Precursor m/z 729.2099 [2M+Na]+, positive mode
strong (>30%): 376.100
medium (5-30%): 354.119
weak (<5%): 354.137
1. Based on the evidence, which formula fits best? C15H14F3N5O2
2. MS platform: Bruker timsTOF Pro 2
3. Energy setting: 20 eV
4. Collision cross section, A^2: 249.7
